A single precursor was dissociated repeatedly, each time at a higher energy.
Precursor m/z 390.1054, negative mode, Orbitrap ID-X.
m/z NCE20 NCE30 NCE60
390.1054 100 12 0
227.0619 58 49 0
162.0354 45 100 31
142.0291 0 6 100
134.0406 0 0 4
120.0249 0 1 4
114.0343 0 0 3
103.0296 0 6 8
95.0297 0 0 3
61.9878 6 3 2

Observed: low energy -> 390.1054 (C22H14F2N3O2-) base peak; high energy -> 142.0291 (C9H4NO-) base peak.
1. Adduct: [M-H]-
2. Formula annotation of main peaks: 142.0291 C9H4NO-
3. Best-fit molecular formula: C22H15F2N3O2
4. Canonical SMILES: c1c(F)ccc2[nH]c(=O)cc(C(=O)NC(c3cccc(F)c3)c3ccccn3)c12
